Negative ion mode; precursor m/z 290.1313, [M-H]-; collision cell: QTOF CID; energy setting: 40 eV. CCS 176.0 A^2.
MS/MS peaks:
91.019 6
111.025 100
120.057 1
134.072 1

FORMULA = C15H18FN3O2
PRECURSOR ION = C15H17FN3O2-
FRAGMENTS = 111.025 C6H4FO-, 91.019 C6H3O-
NAME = 3-ethyl-N-[2-(3-fluorophenoxy)propyl]-1H-pyrazole-5-carboxamide
SMILES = CCc1cc(C(=O)NCC(C)Oc2cccc(F)c2)[nH]n1
